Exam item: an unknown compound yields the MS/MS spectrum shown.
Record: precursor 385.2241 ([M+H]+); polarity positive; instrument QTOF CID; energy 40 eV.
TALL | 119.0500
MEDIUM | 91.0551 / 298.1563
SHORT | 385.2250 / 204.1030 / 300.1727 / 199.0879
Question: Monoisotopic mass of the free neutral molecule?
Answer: 384.2161
Question: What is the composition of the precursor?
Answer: C21H29N4O3+
Question: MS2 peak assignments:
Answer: 298.1563 C17H20N3O2+, 119.0500 C8H7O+, 91.0551 C7H7+
Question: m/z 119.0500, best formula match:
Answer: C8H7O+
Question: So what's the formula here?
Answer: C21H28N4O3
Question: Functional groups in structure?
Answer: amide; alcohol; tertiary amine; benzene ring; morpholine; pyrrolidine; pyrazole
Question: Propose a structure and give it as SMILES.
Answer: Cn1cc(C2CN(C(=O)c3cccc(CN4CCOCC4)c3)CC2CO)cn1
